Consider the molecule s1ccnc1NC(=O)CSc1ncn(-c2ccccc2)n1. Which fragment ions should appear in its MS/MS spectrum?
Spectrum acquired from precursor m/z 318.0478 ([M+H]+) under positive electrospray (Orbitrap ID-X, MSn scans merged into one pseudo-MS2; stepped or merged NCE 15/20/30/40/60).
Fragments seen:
- +++ (>30%): 104.0493; 190.0432 [C9H8N3S+]; 218.0383 [C10H8N3OS+]
- ++ (5-30%): 51.0229; 77.0385 [C6H5+]; 95.0490; 101.0166 [C3H5N2S+]; 163.0323
